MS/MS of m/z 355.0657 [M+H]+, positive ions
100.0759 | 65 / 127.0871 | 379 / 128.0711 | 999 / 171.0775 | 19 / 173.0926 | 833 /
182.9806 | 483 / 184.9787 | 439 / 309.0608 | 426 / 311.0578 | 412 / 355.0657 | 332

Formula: C15H19BrN2O3
Precursor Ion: C15H20BrN2O3+
Fragments: 309.0608 C14H18BrN2O+, 182.9806 C8H8Br+, 173.0926 C7H13N2O3+, 128.0711 C6H10NO2+, 127.0871 C6H11N2O+, 100.0759 C5H10NO+
Rdbe: 7
Smiles: CC(NC(=O)CN1CCCC1C(=O)O)c1ccc(Br)cc1
Instrument: Bruker timsTOF Pro 2
Collision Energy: 20 eV
Ccs: 180.2
